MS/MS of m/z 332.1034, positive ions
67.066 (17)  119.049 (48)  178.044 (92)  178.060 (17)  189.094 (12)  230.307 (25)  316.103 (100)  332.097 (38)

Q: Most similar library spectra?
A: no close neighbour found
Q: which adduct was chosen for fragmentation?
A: [M+H]+
Q: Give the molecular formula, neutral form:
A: C18H18ClNO3
Q: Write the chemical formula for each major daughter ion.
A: 178.044 C10H9ClN+, 119.049 C8H7O+
Q: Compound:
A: 4-[(2-chloro-3-methoxyphenyl)methyl]-4-azatricyclo[5.2.2.0,2,6]undec-8-ene-3,5-dione
Q: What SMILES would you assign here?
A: COc1cccc(CN2C(=O)C3C4C=CC(CC4)C3C2=O)c1Cl
Q: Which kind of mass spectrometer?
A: Bruker timsTOF Pro 2
Q: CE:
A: 20/40/60 eV combined
Q: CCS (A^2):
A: 181.7
